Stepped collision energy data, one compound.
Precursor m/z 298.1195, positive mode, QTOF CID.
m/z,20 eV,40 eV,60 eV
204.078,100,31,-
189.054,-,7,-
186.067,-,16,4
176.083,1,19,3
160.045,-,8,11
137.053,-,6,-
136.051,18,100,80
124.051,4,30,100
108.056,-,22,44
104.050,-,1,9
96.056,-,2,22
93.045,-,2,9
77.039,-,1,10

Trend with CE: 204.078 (C10H10N3O2+) dominant early, 124.051 (C5H6N3O+) dominant late.
Which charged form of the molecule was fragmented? [M+H]+. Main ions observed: 204.078 C10H10N3O2+, 186.067 C10H8N3O+, 176.083 C9H10N3O+, 124.051 C5H6N3O+, 108.056 C5H6N3+, 96.056 C4H6N3+. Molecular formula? C16H15N3O3. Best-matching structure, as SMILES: Cn1ccc(NC(=O)c2occc2COc2ccccc2)n1. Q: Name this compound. N-(1-methyl-1H-pyrazol-3-yl)-3-(phenoxymethyl)furan-2-carboxamide.
